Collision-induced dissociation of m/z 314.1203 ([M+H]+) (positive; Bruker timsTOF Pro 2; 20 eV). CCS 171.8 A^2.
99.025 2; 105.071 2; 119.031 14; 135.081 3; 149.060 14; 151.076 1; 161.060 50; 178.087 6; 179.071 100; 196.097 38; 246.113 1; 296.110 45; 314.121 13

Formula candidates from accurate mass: C10H15N7O5 (-1.4 ppm), C15H17F2NO4 (+1.5 ppm), C11H22ClFN3O2P (+2.6 ppm), C8H20FN7OS2 (-7.8 ppm), C15H18ClF2N3 (-8.6 ppm); 41 CHNOPSFCl formulas within 10 ppm. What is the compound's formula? C15H17F2NO4. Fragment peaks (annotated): 296.110 C15H16F2NO3+; 161.060 C10H9O2+; 149.060 C9H9O2+; 119.031 C5H5F2O+. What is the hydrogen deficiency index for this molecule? 7. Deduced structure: c1(OC)cc(C(=O)O)ccc1CCNC(=O)C1C(C)C1(F)F. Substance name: rac-4-(2-{[(1R,3S)-2,2-difluoro-3-methylcyclopropyl]formamido}ethyl)-3-methoxybenzoic acid.
